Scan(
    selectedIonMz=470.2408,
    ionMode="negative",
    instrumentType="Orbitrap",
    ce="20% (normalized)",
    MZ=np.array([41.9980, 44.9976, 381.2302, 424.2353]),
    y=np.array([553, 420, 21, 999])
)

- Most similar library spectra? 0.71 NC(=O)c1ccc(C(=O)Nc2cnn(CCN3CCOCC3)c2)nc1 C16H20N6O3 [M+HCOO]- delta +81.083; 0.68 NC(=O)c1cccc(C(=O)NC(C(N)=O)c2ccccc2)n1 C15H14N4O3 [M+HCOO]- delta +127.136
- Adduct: [M+HCOO]-
- Molecular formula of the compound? C23H31N5O3
- Annotate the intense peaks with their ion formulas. 424.2353 C23H30N5O3-, 41.9980 CNO-
- Losses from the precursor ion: CH2O2 (formic acid from the adduct) to 424.2353
- Write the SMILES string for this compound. COc1ccccc1CC(C)CC(=O)N1CCN(c2nnc(C)c(C)c2C(N)=O)CC1
